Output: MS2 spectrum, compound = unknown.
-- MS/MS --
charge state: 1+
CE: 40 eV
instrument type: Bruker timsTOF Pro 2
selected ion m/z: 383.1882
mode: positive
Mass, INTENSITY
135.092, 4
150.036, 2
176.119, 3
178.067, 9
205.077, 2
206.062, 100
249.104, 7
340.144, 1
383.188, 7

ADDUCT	[M+H]+
FORMULA	C21H23FN4O2
SMILES	Cc1ccnc(N2CCN(C(=O)c3cc(N4CCCC4=O)ccc3F)CC2)c1
NAME	1-{4-fluoro-3-[4-(4-methylpyridin-2-yl)piperazine-1-carbonyl]phenyl}pyrrolidin-2-one
